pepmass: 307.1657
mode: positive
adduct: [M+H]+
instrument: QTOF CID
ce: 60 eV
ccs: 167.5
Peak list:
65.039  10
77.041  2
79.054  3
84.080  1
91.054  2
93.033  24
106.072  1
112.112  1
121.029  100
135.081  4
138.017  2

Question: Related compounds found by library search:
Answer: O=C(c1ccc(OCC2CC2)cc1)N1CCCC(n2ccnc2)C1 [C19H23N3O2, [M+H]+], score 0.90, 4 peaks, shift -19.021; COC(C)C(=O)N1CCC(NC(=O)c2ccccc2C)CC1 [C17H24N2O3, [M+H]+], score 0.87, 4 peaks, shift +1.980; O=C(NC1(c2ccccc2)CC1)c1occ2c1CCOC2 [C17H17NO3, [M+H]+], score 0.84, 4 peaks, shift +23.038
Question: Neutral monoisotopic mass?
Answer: 306.1580
Question: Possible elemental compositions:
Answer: C16H22N2O4 (+1.5 ppm), C9H19F5N6 (-2.3 ppm), C19H21F3 (-3.6 ppm), C10H23N6O3P (+4.9 ppm); 24 CHNOPSFCl formulas within 10 ppm
Question: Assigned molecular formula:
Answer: C16H22N2O4
Question: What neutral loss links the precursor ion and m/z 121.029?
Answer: C9H18N2O2
Question: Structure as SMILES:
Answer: NC(=O)COc1ccccc1C(=O)N1CCCCC(CO)C1
